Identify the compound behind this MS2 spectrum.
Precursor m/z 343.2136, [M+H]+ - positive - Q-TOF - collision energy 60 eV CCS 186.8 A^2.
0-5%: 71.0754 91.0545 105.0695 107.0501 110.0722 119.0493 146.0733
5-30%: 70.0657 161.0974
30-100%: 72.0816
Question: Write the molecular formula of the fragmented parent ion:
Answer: C19H27N4O2+
Question: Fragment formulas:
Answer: 161.0974 C11H13O+; 72.0816 C4H10N+; 70.0657 C4H8N+
Question: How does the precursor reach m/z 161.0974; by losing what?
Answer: C8H14N4O
Question: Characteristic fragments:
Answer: 91.0545 = benzyl/tropylium
Question: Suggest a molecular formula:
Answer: C19H26N4O2
Question: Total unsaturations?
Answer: 9
Question: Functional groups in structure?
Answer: amide, tertiary amine, benzene ring, pyrazole
Question: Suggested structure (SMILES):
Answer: CN(C)CCn1ccc(NC(=O)C2CC(C)(C)Oc3ccccc32)n1
